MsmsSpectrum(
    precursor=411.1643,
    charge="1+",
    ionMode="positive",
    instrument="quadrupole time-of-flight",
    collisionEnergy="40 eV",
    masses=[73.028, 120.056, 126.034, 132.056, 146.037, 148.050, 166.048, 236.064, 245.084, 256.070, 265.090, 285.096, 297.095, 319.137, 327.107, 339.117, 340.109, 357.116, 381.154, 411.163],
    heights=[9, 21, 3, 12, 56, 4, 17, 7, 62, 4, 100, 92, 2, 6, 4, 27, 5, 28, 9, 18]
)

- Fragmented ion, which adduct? [M+H]+
- Formula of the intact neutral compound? C19H21F3N4O3
- Predicted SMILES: O=C(CCOCC1CC1)N1CCC(c2nc(-c3cccnc3)no2)(C(F)(F)F)C1
